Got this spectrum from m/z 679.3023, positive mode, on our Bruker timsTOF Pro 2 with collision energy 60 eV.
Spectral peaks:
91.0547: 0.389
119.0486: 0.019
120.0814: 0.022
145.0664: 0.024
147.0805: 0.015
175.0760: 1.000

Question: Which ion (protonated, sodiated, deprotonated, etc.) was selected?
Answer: [2M+H]+
Question: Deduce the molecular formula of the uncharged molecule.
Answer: C20H21NO4
Question: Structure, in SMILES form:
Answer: O=C(O)CN(Cc1ccccc1)C(=O)c1cccc(C2CCOC2)c1
